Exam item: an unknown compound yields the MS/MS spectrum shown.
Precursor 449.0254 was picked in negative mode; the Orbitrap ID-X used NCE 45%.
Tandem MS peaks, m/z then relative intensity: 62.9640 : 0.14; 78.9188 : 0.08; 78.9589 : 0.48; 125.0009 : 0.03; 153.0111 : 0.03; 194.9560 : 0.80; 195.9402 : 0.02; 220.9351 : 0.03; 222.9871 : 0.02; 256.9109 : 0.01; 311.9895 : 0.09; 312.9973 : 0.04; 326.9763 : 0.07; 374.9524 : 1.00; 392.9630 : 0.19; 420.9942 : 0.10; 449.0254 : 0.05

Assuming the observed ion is [M-H]-, M is 449.0254 + 1.0073 = 450.0327 Da.
Allowing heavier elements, C19H20BrN2O4P fits at -3.8 ppm (RDBE 11).
Annotated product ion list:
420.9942 C17H15BrN2O4P-, loss of ethylene (C2H4)
392.9630 C15H11BrN2O4P-, loss of C4H8
374.9524 C15H9BrN2O3P-, loss of C4H10O
312.9973 C15H10BrN2O-, loss of C4H9O3P
194.9560 C7H4BrN2-, loss of C12H15O4P
78.9589 O3P-, loss of C19H19BrN2O; metaphosphate
78.9188 Br-, loss of C19H19N2O4P; bromide
These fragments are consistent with Ibrolipim, C19H20BrN2O4P (CCOP(=O)(Cc1ccc(C(=O)Nc2ccc(Br)cc2C#N)cc1)OCC).
